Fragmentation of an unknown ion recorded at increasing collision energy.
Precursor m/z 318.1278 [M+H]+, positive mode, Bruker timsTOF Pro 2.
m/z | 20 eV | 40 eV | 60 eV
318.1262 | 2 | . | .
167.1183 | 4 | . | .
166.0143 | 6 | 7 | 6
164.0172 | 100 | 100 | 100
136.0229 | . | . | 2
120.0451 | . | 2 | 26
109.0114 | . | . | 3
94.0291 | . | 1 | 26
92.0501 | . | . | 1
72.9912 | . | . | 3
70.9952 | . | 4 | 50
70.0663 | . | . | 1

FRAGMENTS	164.0172 C8H6NOS+; 120.0451 C7H6NO+; 94.0291 C5H4NO+
FORMULA	C16H19N3O2S
SMILES	O=C(NC1CC1)C1CCCN1Cc1cnc(-c2ccco2)s1
